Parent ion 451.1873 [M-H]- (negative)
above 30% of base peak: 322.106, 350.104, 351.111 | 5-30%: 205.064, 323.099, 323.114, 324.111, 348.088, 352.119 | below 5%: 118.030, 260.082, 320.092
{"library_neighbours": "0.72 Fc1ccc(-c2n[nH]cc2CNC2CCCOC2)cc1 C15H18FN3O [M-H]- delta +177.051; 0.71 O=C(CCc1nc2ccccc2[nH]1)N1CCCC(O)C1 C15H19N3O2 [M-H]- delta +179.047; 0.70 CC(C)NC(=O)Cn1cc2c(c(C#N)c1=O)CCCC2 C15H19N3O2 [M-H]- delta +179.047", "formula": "C26H24N6O2", "fragments": "352.119 C21H14N5O-; 350.104 C21H12N5O-; 205.064 C13H7N3-", "smiles": "CC(C)NC(=O)COc1cccc(-c2nc(Nc3ccc4[nH]ncc4c3)c3ccccc3n2)c1", "instrument": "Orbitrap ID-X", "collision_energy": "NCE 60"}
